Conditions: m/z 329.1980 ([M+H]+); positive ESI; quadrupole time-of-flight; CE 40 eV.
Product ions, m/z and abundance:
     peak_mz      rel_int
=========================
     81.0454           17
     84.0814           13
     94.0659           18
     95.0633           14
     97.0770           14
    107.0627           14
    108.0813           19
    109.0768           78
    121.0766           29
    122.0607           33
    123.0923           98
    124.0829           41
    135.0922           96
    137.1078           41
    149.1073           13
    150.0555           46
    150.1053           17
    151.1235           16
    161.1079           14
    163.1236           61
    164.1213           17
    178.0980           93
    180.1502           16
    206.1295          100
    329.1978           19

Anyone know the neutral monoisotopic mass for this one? 328.1899
Elemental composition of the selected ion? C18H25N4O2+
Fragment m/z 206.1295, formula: C11H16N3O+
Composition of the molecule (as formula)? C18H24N4O2
Sum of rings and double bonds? 9
Structure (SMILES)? CCn1nccc1C1CCN(C(=O)c2noc3c2CCCC3)CC1
